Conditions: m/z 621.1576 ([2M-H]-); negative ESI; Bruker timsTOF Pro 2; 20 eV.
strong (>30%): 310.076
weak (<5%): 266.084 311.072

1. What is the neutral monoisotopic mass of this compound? 311.0827
2. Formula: C14H17NO5S
3. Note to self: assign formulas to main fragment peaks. 310.076 C14H16NO5S-
